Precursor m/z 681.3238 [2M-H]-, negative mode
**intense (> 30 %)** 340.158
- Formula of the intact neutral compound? C18H20FN5O
- State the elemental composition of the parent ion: C36H39F2N10O2-
- Annotate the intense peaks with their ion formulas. 340.158 C18H19FN5O-
- Instrument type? Bruker timsTOF Pro 2
- Energy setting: 40 eV
- CCS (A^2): 264.8
